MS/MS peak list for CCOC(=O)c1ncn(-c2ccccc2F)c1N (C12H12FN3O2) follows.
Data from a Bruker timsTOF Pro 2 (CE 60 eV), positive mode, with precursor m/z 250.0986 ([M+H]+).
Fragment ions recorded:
74.016	10
75.023	32	C6H3+
83.029	3
90.034	12
95.030	100	C6H4F+
102.035	28
107.030	4
110.040	5
111.049	3
117.045	12
122.041	68
129.045	8
130.040	3
132.025	7
134.041	5
137.051	31
149.052	6
159.037	4	C9H4FN2+
Ion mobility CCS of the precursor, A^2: 152.9
